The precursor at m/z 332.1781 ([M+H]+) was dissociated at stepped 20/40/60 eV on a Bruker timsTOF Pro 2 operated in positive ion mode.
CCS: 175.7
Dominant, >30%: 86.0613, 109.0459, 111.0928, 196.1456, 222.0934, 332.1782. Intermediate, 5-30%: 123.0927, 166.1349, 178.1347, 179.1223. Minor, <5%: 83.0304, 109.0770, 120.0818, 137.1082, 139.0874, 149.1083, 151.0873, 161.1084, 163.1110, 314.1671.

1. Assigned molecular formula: C18H22FN3O2
2. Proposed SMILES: Cc1nn(C)c(C)c1C1OCCC1NC(=O)Cc1ccccc1F
